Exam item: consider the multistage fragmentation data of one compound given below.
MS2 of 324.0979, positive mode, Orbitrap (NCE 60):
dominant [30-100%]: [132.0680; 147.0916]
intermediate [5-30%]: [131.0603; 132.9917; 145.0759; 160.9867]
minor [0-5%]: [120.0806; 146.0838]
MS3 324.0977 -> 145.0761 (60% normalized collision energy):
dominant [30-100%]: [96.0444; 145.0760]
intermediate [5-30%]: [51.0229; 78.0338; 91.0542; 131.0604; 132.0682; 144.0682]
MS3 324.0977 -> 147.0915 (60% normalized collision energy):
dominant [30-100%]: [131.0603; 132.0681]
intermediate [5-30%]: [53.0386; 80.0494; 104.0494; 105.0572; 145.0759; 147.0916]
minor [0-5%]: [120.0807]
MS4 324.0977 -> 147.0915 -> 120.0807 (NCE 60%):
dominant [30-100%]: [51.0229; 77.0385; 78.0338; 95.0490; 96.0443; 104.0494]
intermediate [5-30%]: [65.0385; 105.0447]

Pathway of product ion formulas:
C15H16F2N3OS+ -(C6H7F2NOS)-> C9H9N2+
C15H16F2N3OS+ -(C6H5F2NOS)-> C9H11N2+ -(CHN)-> C8H10N+
{"adduct": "[M+H]+", "formula": "C15H15F2N3OS", "smiles": "FC(F)c1sccc1C(=O)NC(c1nccc(C)n1)C1CC1"}
